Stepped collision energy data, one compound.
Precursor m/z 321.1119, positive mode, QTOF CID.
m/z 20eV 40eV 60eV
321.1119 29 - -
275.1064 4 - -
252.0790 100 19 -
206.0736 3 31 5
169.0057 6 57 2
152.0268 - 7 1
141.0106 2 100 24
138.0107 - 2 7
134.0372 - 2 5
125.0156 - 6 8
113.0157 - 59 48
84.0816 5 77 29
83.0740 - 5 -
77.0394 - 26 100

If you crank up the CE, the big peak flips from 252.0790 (C13H15ClNO2+) to 77.0394 (C6H5+).
Question: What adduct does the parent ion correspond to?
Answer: [M+H]+
Question: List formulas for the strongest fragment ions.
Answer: 252.0790 C13H15ClNO2+, 206.0736 C12H13ClN+, 169.0057 C8H6ClO2+, 141.0106 C7H6ClO+, 113.0157 C6H6Cl+, 84.0816 C5H10N+, 77.0394 C6H5+
Question: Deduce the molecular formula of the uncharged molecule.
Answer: C15H17ClN4O2
Question: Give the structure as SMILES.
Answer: O=C(O)C(c1cccc(Cl)c1)N1CCCC(n2cncn2)C1
